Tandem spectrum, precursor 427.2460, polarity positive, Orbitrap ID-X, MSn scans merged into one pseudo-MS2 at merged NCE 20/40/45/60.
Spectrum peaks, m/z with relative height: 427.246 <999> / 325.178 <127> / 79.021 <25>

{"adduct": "[M+Na]+", "neutral_mass": "404.2563", "formula": "C24H36O5", "precursor_ion": "C24H36NaO5+", "fragments": "325.178 C19H26NaO3+", "smiles": "CCC(C)C(=O)OC1CC(C)C=C2C=CC(C)C(CCC3CC(O)CC(=O)O3)C21", "name": "lovastatin", "reported_from": "Aspergillus terreus, Monascus ruber, Monascus purpureus, Monascus pilosus, among others"}
